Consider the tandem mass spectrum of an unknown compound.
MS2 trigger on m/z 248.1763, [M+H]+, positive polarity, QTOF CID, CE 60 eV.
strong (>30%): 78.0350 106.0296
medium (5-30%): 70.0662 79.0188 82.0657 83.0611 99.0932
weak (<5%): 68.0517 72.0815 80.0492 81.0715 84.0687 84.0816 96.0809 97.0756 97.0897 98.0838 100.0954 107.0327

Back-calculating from [M+H]+, 248.1763 - 1.0073 yields a neutral mass of 247.1690 Da.
Accurate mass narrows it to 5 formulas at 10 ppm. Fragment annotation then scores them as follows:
C14H21N3O +2.3 ppm, 98%
C11H22FN3O2 -2.4 ppm, 98%
C12H26NO2P -4.4 ppm, 9%
C7H18FN9 +8.5 ppm, 19%
Parsimony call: C14H21N3O (+2.3 ppm, RDBE 6) beats C11H22FN3O2, which covers the fragments equally but needs more heteroatom kinds.
What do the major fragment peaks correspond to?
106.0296 C6H4NO+, loss of C8H18N2
99.0932 C5H11N2+, loss of C9H11NO
83.0611 C4H7N2+, loss of C10H15NO
82.0657 C5H8N+, loss of C9H14N2O
79.0188 C5H3O+, loss of C9H19N3
78.0350 C5H4N+, loss of C9H18N2O
70.0662 C4H8N+, loss of C10H14N2O
Identified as CC(C)C1CN(C)CCN1Cc1ccc(C#N)o1 (molecular formula C14H21N3O).
